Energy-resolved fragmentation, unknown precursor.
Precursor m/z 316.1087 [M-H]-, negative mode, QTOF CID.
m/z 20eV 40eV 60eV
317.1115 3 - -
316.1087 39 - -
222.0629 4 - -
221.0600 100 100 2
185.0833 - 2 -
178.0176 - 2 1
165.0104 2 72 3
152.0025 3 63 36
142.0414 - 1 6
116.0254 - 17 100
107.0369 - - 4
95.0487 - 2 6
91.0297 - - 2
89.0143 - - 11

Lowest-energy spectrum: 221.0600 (C10H10ClN4-) on top. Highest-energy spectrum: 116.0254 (C6H2N3-) on top.
So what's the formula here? C14H16ClN7
Give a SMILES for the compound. Cc1nc(CN2CCN(c3ncc(C#N)cc3Cl)CC2)n[nH]1
